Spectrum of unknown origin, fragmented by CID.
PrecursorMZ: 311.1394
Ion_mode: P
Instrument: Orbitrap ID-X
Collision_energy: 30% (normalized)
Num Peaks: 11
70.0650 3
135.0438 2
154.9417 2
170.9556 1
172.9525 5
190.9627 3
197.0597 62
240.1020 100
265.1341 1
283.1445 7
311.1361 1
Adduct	[M+H]+
Neutral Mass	310.1317
Precursor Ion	C18H19N2O3+
Fragments	283.1445 C17H19N2O2+, 240.1020 C15H14NO2+, 197.0597 C13H9O2+
Formula	C18H18N2O3
Rdbe	11
Groups	amide; lactam; benzene ring; piperazine
Smiles	CC1C(=O)NCCN1C(=O)c1ccc(Oc2ccccc2)cc1
